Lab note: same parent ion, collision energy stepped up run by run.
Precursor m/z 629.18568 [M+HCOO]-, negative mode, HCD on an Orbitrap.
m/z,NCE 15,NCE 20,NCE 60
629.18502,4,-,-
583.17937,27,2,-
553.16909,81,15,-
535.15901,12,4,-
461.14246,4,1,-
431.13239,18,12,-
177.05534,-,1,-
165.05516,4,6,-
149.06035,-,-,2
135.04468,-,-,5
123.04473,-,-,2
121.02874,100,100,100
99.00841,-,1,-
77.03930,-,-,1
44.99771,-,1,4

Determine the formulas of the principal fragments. 583.17937 C30H31O12-; 553.16909 C29H29O11-; 535.15901 C29H27O10-; 431.13239 C22H23O9-; 121.02874 C7H5O2-. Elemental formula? C30H32O12. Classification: Prenol lipids / Terpene glycosides. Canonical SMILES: CC12CC3(O)OC(O1)C1(COC(=O)c4ccccc4)C3CC21OC1OC(COC(=O)c2ccccc2)C(O)C(O)C1O. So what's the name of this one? Benzoylpaeoniflorin. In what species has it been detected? Paeonia lactiflora, Paeonia emodi and others.
